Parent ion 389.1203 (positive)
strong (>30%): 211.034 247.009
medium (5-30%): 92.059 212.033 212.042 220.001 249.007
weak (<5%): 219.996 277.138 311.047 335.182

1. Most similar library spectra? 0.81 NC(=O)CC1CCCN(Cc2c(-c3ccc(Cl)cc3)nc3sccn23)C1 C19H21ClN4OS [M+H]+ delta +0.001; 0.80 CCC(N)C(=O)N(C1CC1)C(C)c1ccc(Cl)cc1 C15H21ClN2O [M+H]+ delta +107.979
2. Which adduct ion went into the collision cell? [M+H]+
3. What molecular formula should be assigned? C19H21ClN4OS
4. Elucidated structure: CNC(=O)C1CCN(Cc2c(-c3ccc(Cl)cc3)nc3sccn23)CC1
5. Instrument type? Bruker timsTOF Pro 2
6. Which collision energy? 20/40/60 eV combined
7. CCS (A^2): 254.8
